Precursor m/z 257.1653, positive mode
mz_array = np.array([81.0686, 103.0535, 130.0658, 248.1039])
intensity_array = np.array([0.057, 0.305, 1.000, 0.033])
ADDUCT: [M+H-H2O]+
NEUTRAL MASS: 274.1681
FORMULA: C16H22N2O2
GROUPS: amide, primary amine, benzene ring
SMILES: NCC1(NC(=O)c2cccc3c2CCOC3)CCCC1
INSTRUMENT: Bruker timsTOF Pro 2
COLLISION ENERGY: 60 eV
CCS: 162.3
